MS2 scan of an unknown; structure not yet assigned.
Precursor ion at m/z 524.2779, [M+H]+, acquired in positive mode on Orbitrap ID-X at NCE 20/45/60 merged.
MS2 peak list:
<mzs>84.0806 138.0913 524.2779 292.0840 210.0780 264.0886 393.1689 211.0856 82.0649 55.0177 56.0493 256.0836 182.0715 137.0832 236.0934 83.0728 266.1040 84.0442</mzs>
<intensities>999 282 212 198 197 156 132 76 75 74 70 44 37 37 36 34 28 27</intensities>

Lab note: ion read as [M+H]+, so M = 524.2779 - 1.0073 = 523.2706 Da.
Even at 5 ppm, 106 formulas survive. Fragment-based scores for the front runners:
C27H34FN7O3 -0.2 ppm, 100%
C23H39F2N3O8 +0.2 ppm, 99%
C24H43FNO8P -0.8 ppm, 100%
C25H43ClFNO7 -1.1 ppm, 100%
C30H33N7O2 +2.0 ppm, 100%
Fragment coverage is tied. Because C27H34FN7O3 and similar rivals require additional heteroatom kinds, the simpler C30H33N7O2 is chosen (+2.0 ppm; RDBE 18).
Fragment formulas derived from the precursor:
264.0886 C14H10N5O+, loss of C16H24N2O
210.0780 C11H8N5+, loss of C19H26N2O2
138.0913 C8H12NO+, loss of C22H22N6O
84.0806 C5H10N+, loss of C25H24N6O2; tetrahydropyridinium (piperidine type)
82.0649 C5H8N+, loss of C25H26N6O2
56.0493 C3H6N+, loss of C27H28N6O2
55.0177 C3H3O+, loss of C27H31N7O
Assign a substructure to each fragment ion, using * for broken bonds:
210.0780 *c1cccc(-c2nn(*)c3ncnc(N)c23)c1
138.0913 *C1CCCN(C(=O)C=C)C1
84.0806 *C1CCCN(*)C1
82.0649 *C1CCCN(*)C1
Assigned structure c1(C)cc(NC(=O)c2cccc(-c3nn(C4CCCN(C(=O)C=C)C4)c4ncnc(N)c34)c2)ccc1C(C)C; molecular formula C30H33N7O2.
